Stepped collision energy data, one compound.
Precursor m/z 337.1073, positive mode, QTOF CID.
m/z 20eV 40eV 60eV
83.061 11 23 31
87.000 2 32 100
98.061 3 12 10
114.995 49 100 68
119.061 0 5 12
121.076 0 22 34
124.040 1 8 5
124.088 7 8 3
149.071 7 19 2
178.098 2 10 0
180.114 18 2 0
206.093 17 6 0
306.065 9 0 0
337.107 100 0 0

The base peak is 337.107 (C15H18ClN4O3+) when the collision energy is low and 87.000 (C4H4Cl+) when it is high.
Question: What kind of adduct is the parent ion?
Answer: [M+H]+
Question: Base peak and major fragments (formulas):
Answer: 206.093 C10H12N3O2+, 180.114 C9H14N3O+, 149.071 C8H9N2O+, 121.076 C7H9N2+, 119.061 C7H7N2+, 114.995 C5H4ClO+, 98.061 C5H8NO+, 87.000 C4H4Cl+
Question: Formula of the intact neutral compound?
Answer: C15H17ClN4O3
Question: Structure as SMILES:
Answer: CN1C(=O)CC(C(=O)NCc2ccc(Cl)o2)C1c1nccn1C
